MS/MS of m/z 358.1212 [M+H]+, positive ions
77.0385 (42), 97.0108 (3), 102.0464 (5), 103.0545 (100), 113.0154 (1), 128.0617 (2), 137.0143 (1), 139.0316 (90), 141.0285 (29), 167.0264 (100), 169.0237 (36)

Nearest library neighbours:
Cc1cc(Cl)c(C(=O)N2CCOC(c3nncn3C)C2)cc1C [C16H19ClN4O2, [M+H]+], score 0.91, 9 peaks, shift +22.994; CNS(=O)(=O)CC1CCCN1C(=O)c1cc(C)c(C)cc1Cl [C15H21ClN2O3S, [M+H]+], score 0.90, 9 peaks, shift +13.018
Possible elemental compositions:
C20H20ClNO3 (+2.1 ppm), C13H22F3N3OS2 (-4.8 ppm), C9H24N7O2PS2 (-8.8 ppm); 89 CHNOPSFCl formulas within 10 ppm
Which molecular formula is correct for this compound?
C20H20ClNO3
Translate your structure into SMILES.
Cc1cc(Cl)c(C(=O)N2CC(C(=O)O)C(c3ccccc3)C2)cc1C
Which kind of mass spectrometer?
Bruker timsTOF Pro 2
Which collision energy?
60 eV
CCS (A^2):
183.2
